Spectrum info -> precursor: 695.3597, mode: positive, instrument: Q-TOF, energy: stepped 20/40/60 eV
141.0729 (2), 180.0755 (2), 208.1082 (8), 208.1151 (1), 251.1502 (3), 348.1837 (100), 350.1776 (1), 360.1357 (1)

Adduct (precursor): [2M+H]+. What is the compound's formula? C17H22FN5O2. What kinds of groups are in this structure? secondary amine, pyridine, pyrrolidine, pyrimidine, aryl fluoride. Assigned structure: c1(=O)cc(N2CCC(NC(C)c3ccncc3F)C2)n(C)c(=O)n1C.
